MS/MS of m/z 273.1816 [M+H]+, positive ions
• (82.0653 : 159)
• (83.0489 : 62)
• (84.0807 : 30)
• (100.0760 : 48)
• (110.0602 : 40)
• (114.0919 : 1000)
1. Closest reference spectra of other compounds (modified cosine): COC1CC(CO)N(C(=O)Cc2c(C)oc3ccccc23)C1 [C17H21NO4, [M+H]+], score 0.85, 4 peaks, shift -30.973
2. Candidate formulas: C14H20N6 (-2.3 ppm), C13H24N2O4 (+2.6 ppm), C16H23F3 (-3.2 ppm), C13H24F4O (-7.4 ppm); 7 CHNOPSFCl formulas within 10 ppm
3. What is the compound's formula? C13H24N2O4
4. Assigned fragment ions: 114.0919 C6H12NO+; 110.0602 C6H8NO+; 100.0760 C5H10NO+; 83.0489 C5H7O+; 82.0653 C5H8N+
5. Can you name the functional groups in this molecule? amide; alcohol; methoxy; pyrrolidine
6. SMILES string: CNC(=O)C1(COC)CCCN1C(=O)CC(C)(C)O
7. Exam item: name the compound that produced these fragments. 1-(3-hydroxy-3-methylbutanoyl)-2-(methoxymethyl)-N-methylpyrrolidine-2-carboxamide
8. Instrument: Bruker timsTOF Pro 2
9. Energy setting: 40 eV
10. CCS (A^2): 158.4
